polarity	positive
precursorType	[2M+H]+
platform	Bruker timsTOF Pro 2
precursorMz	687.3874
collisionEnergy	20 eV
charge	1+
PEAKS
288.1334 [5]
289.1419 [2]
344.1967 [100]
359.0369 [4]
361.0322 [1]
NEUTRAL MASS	343.1896
FORMULA	C19H25N3O3
FRAGMENTS	344.1967 C19H26N3O3+; 288.1334 C15H18N3O3+
RDBE	9
SMILES	C(=O)(NCCc1ccc2c(c1)OCO2)c1cnn(C(C)(C)C)c1CC
